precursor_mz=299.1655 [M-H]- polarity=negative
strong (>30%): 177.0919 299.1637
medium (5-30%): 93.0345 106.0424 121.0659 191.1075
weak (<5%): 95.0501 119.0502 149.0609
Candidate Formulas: C19H24O3 (+0.8 ppm), C9H22F2N6O3 (+2.1 ppm), C14H27F3OS (-2.3 ppm), C14H25ClN4O (+3.6 ppm), C13H25N4O2P (+4.2 ppm); 10 CHNOPSFCl formulas within 5 ppm
Formula: C19H24O3
Precursor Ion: C19H23O3-
Class: Phenylpropanoids and polyketides > Diarylheptanoids > Linear diarylheptanoids
Np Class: Shikimates and Phenylpropanoids > Diarylheptanoids > Linear diarylheptanoids
Name: (+)-Centrolobol
Smiles: Oc1ccc(CCCCC(O)CCc2ccc(O)cc2)cc1
Reported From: Parthenocissus tricuspidata, Acer maximowiczianum, Centrolobium tomentosum, among others
Instrument: Orbitrap ID-X, MSn scans merged into one pseudo-MS2
Collision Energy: merged NCE 20/40/45/60
